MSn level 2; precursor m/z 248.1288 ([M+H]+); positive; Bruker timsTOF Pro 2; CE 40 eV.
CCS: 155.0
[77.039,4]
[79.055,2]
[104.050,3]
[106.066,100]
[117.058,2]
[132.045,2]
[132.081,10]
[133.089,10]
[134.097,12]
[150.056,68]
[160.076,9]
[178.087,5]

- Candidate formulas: C14H17NO3 (+2.8 ppm), C8H18N5O2P (+6.9 ppm), C7H14FN7O2 (+9.0 ppm); 9 CHNOPSFCl formulas within 10 ppm
- Candidate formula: C14H17NO3
- Substructures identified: carboxylic acid, amide, benzene ring
- Best-matching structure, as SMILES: CC(C)C(=O)N1CCCc2c(C(=O)O)cccc21
